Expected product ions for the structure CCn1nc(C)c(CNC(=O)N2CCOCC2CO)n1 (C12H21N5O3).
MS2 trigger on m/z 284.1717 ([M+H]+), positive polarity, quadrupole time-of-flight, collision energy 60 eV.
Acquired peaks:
70.0299	2
70.0662	4
82.0660	3
96.0566	100
100.0771	12
114.0557	2
118.0871	9
124.0878	39
